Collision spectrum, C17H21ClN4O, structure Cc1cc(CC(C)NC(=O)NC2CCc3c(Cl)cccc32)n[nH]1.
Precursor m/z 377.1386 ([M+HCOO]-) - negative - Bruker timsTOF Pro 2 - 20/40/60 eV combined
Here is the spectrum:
strong (>30%): 95.061 138.103 331.133
medium (5-30%): 164.082
weak (<5%): 121.077 209.049
CCS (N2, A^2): 191.4
